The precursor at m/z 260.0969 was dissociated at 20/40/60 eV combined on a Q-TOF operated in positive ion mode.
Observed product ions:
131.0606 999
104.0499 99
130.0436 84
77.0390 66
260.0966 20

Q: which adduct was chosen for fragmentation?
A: [M+H]+
Q: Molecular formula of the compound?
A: C12H13N5S
Q: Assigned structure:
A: CCc1nsc(NCc2ccc3[nH]cnc3c2)n1
